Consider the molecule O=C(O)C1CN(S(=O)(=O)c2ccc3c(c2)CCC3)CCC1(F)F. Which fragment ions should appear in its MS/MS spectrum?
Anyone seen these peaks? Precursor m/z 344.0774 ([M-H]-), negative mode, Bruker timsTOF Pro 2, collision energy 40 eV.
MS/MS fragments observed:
116.0628 (2.7%)
117.0707 (3.6%)
169.1020 (2.4%)
179.0172 (32.8%)
180.0250 (100.0%)
181.0324 (52.4%)
196.0433 (9.5%)
260.0749 (50.3%)
280.0808 (11.8%)
